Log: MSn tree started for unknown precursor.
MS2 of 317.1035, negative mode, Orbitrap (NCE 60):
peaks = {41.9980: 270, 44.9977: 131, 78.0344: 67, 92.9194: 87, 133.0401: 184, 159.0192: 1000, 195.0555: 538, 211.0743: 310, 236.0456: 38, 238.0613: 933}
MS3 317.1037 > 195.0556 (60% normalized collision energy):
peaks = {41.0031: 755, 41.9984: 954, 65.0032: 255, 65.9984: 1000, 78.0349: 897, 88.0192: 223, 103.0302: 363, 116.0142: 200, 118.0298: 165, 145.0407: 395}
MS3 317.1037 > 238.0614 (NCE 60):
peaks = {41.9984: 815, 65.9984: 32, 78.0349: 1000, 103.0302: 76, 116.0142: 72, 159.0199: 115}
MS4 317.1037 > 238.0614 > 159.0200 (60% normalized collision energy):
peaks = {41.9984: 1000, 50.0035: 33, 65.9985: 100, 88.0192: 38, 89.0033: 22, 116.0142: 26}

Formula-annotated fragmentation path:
C18H13N4O2- -(C6H6N2O)-> C12H7N2O-
C18H13N4O2- -(C5H5N)-> C13H8N3O2- -(C5H5N)-> C8H3N2O2-
ADDUCT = [M-H]-
FORMULA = C18H14N4O2
SMILES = O=C(Nc1ccccc1NC(=O)c1cccnc1)c1cccnc1
NAME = N,N'-(1,2-phenylene)dinicotinamide
